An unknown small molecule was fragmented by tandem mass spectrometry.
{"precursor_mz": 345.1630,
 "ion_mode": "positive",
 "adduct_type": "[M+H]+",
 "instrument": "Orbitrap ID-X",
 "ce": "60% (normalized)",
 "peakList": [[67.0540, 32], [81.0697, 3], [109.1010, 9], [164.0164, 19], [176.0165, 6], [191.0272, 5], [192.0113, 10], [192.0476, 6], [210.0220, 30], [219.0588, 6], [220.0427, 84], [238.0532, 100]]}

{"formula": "C19H24N2O2S", "smiles": "CCn1ccc2sc(C)c(C(=O)NCCC3=CCCCC3)c2c1=O", "name": "N-[2-(CYCLOHEX-1-EN-1-YL)ETHYL]-5-ETHYL-2-METHYL-4-OXO-4H,5H-THIENO[3,2-C]PYRIDINE-3-CARBOXAMIDE"}
